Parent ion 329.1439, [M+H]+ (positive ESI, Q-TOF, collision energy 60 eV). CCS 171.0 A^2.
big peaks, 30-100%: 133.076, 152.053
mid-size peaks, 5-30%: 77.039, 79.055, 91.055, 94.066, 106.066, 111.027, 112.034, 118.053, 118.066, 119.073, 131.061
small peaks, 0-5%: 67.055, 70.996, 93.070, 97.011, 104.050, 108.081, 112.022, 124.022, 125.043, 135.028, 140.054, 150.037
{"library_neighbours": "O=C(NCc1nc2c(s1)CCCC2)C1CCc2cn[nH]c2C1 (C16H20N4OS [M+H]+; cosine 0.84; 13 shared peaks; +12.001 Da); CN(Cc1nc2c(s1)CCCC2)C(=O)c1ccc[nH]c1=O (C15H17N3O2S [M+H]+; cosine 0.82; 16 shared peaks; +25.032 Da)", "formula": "C17H20N4OS", "precursor_ion": "C17H21N4OS+", "fragments": "152.053 C8H10NS+; 133.076 C8H9N2+; 131.061 C8H7N2+; 118.053 C7H6N2+; 106.066 C7H8N+", "smiles": "c12cncnc1CCC(C(=O)NCc1nc3c(s1)CCCC3)C2"}
